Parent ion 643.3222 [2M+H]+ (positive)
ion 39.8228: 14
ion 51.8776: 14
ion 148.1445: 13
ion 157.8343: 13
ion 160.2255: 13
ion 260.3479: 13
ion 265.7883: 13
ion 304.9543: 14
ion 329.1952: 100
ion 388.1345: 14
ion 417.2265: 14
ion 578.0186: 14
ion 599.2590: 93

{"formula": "C17H23NO5", "precursor_ion": "C34H47N2O10+", "rdbe": "7", "instrument": "Bruker timsTOF Pro 2", "collision_energy": "20 eV", "ccs": "243.5"}
